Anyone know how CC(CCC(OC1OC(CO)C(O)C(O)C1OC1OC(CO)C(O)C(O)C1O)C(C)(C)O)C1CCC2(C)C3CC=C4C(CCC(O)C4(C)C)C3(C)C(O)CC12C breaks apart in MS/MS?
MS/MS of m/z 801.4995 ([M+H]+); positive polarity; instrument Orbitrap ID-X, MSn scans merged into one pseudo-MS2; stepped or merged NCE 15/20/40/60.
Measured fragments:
81.0696;0.193 C6H9+, 85.0282;0.585 C4H5O2+, 93.0696;0.143 C7H9+, 95.0853;0.271 C7H11+, 107.0853;0.228 C8H11+, 109.1010;0.192 C8H13+, 119.0853;0.228 C9H11+, 121.1009;0.177 C9H13+, 133.1009;0.194 C10H13+, 145.0493;0.644 C6H9O4+, 163.0600;0.467 C6H11O5+, 207.1744;0.154 C14H23O+, 325.1128;0.576 C12H21O10+, 423.3619;0.820 C30H47O+, 441.3726;1.000 C30H49O2+, 459.3828;0.482 C30H51O3+
